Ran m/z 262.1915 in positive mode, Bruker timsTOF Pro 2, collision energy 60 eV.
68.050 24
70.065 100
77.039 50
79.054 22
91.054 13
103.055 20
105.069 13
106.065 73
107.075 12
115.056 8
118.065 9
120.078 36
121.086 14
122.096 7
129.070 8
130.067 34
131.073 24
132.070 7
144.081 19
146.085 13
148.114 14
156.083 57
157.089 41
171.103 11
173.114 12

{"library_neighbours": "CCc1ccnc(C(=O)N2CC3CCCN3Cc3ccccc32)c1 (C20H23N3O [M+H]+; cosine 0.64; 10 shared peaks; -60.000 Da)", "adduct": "[M+H]+", "neutral_mass": "261.1841", "formula": "C15H23N3O", "rdbe": "6", "groups": "amide, secondary amine, tertiary amine, benzene ring, pyrrolidine", "smiles": "Cc1cc(CN(C)C)cc(NC(=O)C2CCCN2)c1"}
